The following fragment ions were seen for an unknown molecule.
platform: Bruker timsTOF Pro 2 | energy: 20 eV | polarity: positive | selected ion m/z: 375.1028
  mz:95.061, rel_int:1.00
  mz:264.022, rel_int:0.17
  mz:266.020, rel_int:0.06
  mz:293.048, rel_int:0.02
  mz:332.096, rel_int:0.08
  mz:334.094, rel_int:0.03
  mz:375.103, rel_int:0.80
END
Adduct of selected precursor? [M+H]+
Write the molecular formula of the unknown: C18H16ClFN4O2
What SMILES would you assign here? c1cn(C)nc1CNC(=O)c1cn(C2CC2)c2cc(Cl)c(F)cc2c1=O
